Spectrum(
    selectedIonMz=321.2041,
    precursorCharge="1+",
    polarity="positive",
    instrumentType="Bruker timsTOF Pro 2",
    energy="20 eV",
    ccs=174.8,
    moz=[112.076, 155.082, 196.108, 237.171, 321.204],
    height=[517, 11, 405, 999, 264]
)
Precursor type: [M+H]+. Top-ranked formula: C15H24N6O2. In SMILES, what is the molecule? Cc1noc(C2C(C)OCCN2Cc2ncnn2CC(C)C)n1.
